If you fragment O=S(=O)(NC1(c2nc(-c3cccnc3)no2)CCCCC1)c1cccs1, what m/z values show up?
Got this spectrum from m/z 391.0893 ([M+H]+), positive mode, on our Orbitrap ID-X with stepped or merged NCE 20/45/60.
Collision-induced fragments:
INTENSE (> 30 %): m/z 105.0447 391.0889 [C17H19N4O3S2+]
MODERATE (5–30 %): m/z 121.0398 146.9572 [C4H3O2S2+] 148.0506 [C7H6N3O+] 244.0463 [C10H14NO2S2+]
FAINT (≤ 5 %): m/z 81.0698 [C6H9+] 98.0964 [C6H12N+] 98.9901 180.0845 228.1137 [C13H14N3O+]
